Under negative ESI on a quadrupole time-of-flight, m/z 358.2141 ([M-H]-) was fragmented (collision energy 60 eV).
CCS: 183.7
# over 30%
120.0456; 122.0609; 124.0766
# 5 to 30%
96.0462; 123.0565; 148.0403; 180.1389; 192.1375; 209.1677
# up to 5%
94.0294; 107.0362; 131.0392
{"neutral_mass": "359.2209", "formula": "C20H29N3O3", "fragments": "124.0766 C7H10NO-, 122.0609 C7H8NO-, 120.0456 C7H6NO-", "smiles": "O=C(CC1CCN(C(=O)CCc2ccc(=O)[nH]c2)CC1)NC1CCCC1"}
